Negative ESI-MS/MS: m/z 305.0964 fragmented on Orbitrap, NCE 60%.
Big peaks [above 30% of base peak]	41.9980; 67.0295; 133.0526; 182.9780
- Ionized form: [M-H]-
- What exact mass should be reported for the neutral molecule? 306.1038
- Molecular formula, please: C15H18N2O3S
- Characteristic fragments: 41.9980 = cyanate
- Rings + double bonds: 8
- Annotation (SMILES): COc1cccc(C(CNC(=O)Nc2cccs2)OC)c1
